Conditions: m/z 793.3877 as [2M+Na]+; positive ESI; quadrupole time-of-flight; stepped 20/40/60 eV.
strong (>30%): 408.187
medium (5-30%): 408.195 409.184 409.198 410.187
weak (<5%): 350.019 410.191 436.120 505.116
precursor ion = C42H54N6NaO8+
formula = C21H27N3O4
smiles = C(=O)(c1cn(C)nc1-c1ccc(C)o1)N1CCC2CC(CC(=O)O)CCC2C1
name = 2-{2-[1-methyl-3-(5-methylfuran-2-yl)-1H-pyrazole-4-carbonyl]-decahydroisoquinolin-6-yl}acetic acid
